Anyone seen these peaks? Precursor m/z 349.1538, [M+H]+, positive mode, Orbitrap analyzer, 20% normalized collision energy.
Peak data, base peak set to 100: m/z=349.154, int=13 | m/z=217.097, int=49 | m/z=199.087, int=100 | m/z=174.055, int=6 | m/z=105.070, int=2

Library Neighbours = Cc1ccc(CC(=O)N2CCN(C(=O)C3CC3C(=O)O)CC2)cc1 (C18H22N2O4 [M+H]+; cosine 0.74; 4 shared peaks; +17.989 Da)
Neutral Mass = 348.1474
Formula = C21H20N2O3
Smiles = c1(C)ccc(CC(=O)OCCNC(=O)c2ccc3ccccc3n2)cc1
